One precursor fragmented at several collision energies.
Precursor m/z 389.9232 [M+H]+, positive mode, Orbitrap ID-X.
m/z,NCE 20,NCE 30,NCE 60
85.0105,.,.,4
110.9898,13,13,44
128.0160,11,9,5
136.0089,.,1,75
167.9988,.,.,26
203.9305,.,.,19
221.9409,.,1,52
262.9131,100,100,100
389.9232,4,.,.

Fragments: 262.9131 C6H4IN2S+, 203.9305 C5H3IN+, 136.0089 C6H4N2S+, 128.0160 C5H6NOS+, 110.9898 C5H3OS+
Formula: C11H8IN3OS2
Smiles: O=C(NC(=S)Nc1ccc(I)cn1)c1cccs1
Name: N-[(5-iodopyridin-2-yl)carbamothioyl]thiophene-2-carboxamide
